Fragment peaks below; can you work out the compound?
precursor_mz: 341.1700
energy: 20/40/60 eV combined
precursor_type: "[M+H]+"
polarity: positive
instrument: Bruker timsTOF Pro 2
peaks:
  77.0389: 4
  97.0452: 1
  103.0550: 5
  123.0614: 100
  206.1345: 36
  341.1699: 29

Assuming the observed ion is [M+H]+, M is 341.1700 - 1.0073 = 340.1627 Da.
Mass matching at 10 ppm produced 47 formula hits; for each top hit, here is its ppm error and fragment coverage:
C15H19F3N6 +1.2 ppm, 100%
C17H25FN2O2S +1.9 ppm, 100%
C12H20F4N6O -2.2 ppm, 100%
C17H22F2N2O3 +8.5 ppm, 100%
Spectrum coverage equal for C17H25FN2O2S and C15H19F3N6. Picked C17H25FN2O2S, +1.9 ppm, RDBE 6.
MS2 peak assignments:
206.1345 C13H17FN+, loss of C4H9NO2S
123.0614 C8H8F+, loss of C9H18N2O2S
77.0389 C6H5+, loss of C11H21FN2O2S; phenyl
So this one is 4-{1-[(4-fluoro-3-methylphenyl)methyl]piperidin-4-yl}-1lambda6-thiomorpholine-1,1-dione, C17H25FN2O2S, with SMILES Cc1cc(CN2CCC(N3CCS(=O)(=O)CC3)CC2)ccc1F.
